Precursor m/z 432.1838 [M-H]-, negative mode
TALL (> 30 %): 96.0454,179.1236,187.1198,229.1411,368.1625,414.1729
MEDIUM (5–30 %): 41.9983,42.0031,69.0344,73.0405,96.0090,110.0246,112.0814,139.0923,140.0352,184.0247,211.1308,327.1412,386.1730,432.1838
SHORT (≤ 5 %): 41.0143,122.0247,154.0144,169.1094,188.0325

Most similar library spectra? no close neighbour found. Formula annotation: C15H27N7O8. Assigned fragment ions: 414.1729 C15H24N7O7-; 229.1411 C8H17N6O2-; 96.0454 C5H6NO-. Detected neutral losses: H2O (water) to 414.1729. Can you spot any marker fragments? 41.9983 = cyanate. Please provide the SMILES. NC(N)=NCCCC(N)C(=O)NCC(=O)NC(CC(=O)O)C(=O)NC(CO)C(=O)O. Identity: Arg-gly-asp-ser. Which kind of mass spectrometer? Orbitrap ID-X, MSn scans merged into one pseudo-MS2. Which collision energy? stepped or merged NCE 20/30/40/60.
